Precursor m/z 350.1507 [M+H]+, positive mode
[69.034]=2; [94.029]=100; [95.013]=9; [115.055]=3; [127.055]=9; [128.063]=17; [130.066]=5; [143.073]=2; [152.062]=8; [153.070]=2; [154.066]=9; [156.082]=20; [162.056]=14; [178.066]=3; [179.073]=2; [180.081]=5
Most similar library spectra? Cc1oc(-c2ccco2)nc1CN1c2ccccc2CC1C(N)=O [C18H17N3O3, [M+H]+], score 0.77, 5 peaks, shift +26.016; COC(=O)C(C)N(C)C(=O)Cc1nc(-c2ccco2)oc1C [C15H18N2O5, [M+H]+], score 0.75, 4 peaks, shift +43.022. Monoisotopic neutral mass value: 349.1426. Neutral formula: C20H19N3O3. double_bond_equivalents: 13. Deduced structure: C#Cc1cccc(N(CC(=O)NC)Cc2nc(-c3ccco3)oc2C)c1. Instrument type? Bruker timsTOF Pro 2. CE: 60 eV. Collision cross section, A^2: 181.0.
